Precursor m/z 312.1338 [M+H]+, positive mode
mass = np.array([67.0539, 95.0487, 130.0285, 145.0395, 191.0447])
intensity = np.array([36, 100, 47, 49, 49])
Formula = C17H17N3O3
Precursor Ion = C17H18N3O3+
Smiles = CCn1nc(C(=O)NC(C)c2ccco2)c2ccccc2c1=O
Instrument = Orbitrap ID-X
Collision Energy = NCE 60
